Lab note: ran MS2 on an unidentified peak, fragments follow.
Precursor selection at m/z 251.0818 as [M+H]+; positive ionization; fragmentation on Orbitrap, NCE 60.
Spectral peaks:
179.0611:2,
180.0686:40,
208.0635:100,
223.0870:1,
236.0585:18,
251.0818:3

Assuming [M+H]+, what neutral mass results? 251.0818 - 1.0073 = 250.0745 Da.
Even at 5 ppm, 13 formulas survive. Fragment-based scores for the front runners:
C8H15F4O2P -0.2 ppm, 75%
C6H12FN6O2P +0.7 ppm, 100%
C15H10N2O2 +1.2 ppm, 100%
Tie-break: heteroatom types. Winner C15H10N2O2 (+1.2 ppm, RDBE 12); runner-up C6H12FN6O2P needs more element kinds.
Observed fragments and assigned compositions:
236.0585 C14H8N2O2+, loss of a methyl radical (CH3)
208.0635 C13H8N2O+, loss of C2H3O
Interpreted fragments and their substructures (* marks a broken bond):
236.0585 *Oc1ccc2c3ccnc4ccc(=O)n(c2c1)c43
NP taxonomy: Alkaloids; Tryptophan alkaloids
Family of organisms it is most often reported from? Simaroubaceae
Structure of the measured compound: 9-Methoxycanthin-6-one, C15H10N2O2, COc1ccc2c3ccnc4ccc(=O)n(c2c1)c43.
